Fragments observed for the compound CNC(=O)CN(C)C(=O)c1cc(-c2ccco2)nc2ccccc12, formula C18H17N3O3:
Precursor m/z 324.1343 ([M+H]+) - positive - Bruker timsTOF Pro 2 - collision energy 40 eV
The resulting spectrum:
**> 30 %** 238.1106 / 224.0911 / 223.0875 / 222.0564 / 196.0761 / 195.0680 / 194.0609 / 166.0660
CCS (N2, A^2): 177.1
